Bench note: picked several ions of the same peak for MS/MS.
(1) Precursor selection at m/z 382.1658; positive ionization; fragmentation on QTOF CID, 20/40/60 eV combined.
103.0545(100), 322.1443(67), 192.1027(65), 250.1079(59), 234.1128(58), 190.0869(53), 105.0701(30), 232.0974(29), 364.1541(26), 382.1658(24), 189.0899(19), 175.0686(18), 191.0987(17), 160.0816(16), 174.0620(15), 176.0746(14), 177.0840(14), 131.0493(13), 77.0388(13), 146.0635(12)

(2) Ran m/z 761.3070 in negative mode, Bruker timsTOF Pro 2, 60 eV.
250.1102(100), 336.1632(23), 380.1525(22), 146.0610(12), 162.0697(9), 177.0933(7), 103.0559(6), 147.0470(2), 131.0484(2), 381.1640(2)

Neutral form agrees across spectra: 381.1585 from 382.1658 as [M+H]+; 381.1571 from 761.3070 as [2M-H]-.
1. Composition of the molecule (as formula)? C22H23NO5
2. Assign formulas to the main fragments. from the [M+H]+ precursor, 322.1443 C20H20NO3+; 250.1079 C13H16NO4+; 234.1128 C13H16NO3+; 192.1027 C11H14NO2+; 103.0545 C8H7+
3. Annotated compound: 2-(2-{bicyclo[4.2.0]octa-1,3,5-triene-7-carbonyl}-6,7-dimethoxy-1,2,3,4-tetrahydroisoquinolin-1-yl)acetic acid
4. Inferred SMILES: COc1cc2c(cc1OC)C(CC(=O)O)N(C(=O)C1Cc3ccccc31)CC2
